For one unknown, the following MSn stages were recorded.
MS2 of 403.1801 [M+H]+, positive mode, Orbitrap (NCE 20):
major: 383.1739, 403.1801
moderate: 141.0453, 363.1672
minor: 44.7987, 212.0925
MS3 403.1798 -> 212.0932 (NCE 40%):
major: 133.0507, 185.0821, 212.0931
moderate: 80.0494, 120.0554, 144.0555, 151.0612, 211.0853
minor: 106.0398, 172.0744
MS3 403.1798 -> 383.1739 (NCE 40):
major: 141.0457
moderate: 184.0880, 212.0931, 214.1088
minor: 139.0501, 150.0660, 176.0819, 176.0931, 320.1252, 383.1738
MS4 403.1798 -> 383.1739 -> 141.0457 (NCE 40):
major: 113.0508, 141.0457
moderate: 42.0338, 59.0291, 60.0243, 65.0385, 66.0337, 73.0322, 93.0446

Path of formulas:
C18H21F2N8O+ -(C7H11F2N3O)-> C11H10N5+
C18H21F2N8O+ -(FH)-> C18H20FN8O+ -(C12H14N6)-> C6H6FN2O+
{"formula": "C18H20F2N8O", "smiles": "Cn1cc(C(=O)N2CC3CN(c4ncnc5c4ncn5C)CC3C2)c(C(F)F)n1"}
